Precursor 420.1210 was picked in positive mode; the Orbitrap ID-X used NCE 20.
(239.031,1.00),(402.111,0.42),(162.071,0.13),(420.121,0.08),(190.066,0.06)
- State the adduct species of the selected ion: [M+H]+
- Possible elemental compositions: C20H22FN3O2S2 (-0.1 ppm), C11H22F5N3O6S (-2.9 ppm), C15H22F5N3OS2 (+3.0 ppm), C16H23Cl2F4N3O (-4.1 ppm); 98 CHNOPSFCl formulas within 5 ppm
- Empirical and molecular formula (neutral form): C20H22FN3O2S2
- Equivalents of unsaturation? 11
- Molecular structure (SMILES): CCN(CC)c1nc2sc(C(=O)N3CCC(O)(c4ccc(F)cc4)C3)cc2s1
